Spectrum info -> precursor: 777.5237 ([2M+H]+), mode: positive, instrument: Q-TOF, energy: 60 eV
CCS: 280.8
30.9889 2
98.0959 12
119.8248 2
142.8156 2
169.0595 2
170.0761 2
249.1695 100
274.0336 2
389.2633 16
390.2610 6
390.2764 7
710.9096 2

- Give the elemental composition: C20H32N6O2
- Which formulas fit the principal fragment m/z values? 249.1695 C13H21N4O+, 98.0959 C6H12N+
- Compute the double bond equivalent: 8
- Detected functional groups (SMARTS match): secondary amine, urea, piperidine, morpholine, pyrimidine
- Molecular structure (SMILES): O=C(NC1CCCCNC1)N1CCC(c2nccc(N3CCOCC3)n2)CC1
